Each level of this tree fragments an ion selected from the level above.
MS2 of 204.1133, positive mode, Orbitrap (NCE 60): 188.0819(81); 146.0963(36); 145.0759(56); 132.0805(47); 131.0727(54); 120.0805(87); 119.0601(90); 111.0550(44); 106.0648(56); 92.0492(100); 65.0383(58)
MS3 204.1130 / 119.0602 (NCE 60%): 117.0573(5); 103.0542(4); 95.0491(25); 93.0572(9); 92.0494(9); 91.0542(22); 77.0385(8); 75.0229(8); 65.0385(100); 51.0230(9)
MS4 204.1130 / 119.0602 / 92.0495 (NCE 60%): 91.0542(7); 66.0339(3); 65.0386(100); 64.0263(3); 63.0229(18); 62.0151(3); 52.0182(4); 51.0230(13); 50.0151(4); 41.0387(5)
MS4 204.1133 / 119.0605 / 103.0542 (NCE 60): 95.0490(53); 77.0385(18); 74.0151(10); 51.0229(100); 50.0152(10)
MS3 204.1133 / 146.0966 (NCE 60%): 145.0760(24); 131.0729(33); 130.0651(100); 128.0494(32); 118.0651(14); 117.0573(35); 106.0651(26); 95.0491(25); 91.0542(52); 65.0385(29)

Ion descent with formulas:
C11H14N3O+, minus C4H7NO gives C7H7N2+, minus CHN gives C6H6N+
C11H14N3O+, minus CH2N2O gives C10H12N+
Precursor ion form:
[M+H]+
Molecular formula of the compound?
C11H13N3O
Tentative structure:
c1(C2=NNC(=O)CC2C)ccc(N)cc1
